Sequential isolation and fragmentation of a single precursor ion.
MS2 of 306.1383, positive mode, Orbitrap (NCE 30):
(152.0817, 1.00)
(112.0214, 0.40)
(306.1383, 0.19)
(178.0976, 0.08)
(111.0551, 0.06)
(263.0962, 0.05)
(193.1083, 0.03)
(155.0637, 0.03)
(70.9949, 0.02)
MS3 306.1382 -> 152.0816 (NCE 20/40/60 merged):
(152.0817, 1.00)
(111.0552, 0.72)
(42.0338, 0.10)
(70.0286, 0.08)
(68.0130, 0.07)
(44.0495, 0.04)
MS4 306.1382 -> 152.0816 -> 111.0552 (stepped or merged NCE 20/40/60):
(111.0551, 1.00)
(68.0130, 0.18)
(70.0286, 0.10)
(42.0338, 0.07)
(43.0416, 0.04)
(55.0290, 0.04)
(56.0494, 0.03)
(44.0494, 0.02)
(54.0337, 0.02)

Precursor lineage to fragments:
C14H20N5OS+ -(C7H10N2S)-> C7H10N3O+ -(C2H3N)-> C5H7N2O+
1. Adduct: [M+H]+
2. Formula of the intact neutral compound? C14H19N5OS
3. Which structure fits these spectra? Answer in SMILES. COc1cc(N2CCN(Cc3csc(C)n3)CC2)ncn1
